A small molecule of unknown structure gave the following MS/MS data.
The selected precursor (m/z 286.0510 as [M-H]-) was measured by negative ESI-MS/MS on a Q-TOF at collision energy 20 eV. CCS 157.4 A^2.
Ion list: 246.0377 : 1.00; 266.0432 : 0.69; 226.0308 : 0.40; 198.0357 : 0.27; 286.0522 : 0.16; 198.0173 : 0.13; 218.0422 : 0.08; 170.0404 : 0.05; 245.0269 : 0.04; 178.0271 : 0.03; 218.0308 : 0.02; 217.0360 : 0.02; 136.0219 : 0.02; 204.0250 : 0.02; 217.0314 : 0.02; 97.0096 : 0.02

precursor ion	C13H8F4NO2-
fragments	266.0432 C13H7F3NO2-; 246.0377 C13H6F2NO2-; 226.0308 C13H5FNO2-; 198.0357 C12H5FNO-; 198.0173 C9H3F3NO-
formula	C13H9F4NO2
rdbe	8
groups	amide; benzene ring; furan; trifluoromethyl; aryl fluoride
smiles	c1cc(F)ccc1C(NC(=O)c1ccco1)C(F)(F)F
name	N-[2,2,2-trifluoro-1-(4-fluorophenyl)ethyl]furan-2-carboxamide
